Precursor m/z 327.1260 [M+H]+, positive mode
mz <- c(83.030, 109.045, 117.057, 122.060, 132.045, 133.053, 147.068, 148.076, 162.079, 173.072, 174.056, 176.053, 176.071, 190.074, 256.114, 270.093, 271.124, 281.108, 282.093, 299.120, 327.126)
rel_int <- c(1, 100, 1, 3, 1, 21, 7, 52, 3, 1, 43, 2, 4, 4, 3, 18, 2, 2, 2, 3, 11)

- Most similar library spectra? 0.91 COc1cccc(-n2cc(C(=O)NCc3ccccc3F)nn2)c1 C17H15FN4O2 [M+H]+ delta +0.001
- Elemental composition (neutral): C17H15FN4O2
- Predicted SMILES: COc1ccc(-n2cc(C(=O)NCc3ccccc3F)nn2)cc1
- Instrument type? Bruker timsTOF Pro 2
- CE: 20 eV
- CCS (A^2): 181.9
